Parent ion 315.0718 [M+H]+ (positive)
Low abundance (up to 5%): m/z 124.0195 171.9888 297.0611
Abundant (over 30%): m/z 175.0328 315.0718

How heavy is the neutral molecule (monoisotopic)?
314.0638
Which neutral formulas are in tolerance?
C11H14ClF3N2O3 (+0.1 ppm), C15H11FN4OS (+2.4 ppm), C14H16ClFN2OS (-3.4 ppm), C11H19FO5S2 (-4.0 ppm); 33 CHNOPSFCl formulas within 5 ppm
Determine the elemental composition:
C15H11FN4OS
Major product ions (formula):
175.0328 C9H7N2S+, 124.0195 C6H3FNO+
Sum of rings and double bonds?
12
Putative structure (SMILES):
c1(-c2nccnc2CNC(=O)c2cncc(F)c2)ccsc1
Instrument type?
Orbitrap ID-X
Energy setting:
NCE 20%
